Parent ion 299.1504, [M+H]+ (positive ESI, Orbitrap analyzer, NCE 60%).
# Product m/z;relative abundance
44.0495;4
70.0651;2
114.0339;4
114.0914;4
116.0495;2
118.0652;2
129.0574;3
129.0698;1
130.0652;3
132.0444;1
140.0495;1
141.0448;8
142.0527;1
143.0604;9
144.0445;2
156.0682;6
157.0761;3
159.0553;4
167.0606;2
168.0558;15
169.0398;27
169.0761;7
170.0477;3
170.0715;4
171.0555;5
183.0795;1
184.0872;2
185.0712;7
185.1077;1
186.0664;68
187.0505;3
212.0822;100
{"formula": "C16H18N4O2", "fragments": "212.0822 C12H10N3O+; 186.0664 C10H8N3O+; 169.0398 C10H5N2O+; 168.0558 C10H6N3+; 44.0495 C2H6N+", "smiles": "c1nn(CCN2CCOCC2)c(=O)c2[nH]c3ccccc3c12"}
